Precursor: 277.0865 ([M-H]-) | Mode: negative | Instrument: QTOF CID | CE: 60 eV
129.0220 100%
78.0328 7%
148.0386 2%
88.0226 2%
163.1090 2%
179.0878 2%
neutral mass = 278.0934
candidate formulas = C13H15ClN4O (+1.2 ppm), C13H17F3OS (-5.2 ppm), C6H17F2N4O4P (-6.4 ppm), C16H13F3O (+6.9 ppm); 33 CHNOPSFCl formulas within 10 ppm
formula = C13H15ClN4O
precursor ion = C13H14ClN4O-
smiles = c1(C)c(Cl)c(C)nn1CC(=O)NCc1ccncc1
